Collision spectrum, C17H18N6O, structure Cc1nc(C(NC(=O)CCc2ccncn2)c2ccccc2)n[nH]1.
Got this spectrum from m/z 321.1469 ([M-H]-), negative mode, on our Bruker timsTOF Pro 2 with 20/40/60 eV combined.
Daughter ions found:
strong (>30%): 321.1466 150.0666
medium (5-30%): 188.0819 187.0997 133.0403
weak (<5%): 105.0460
Ion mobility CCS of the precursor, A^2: 189.5
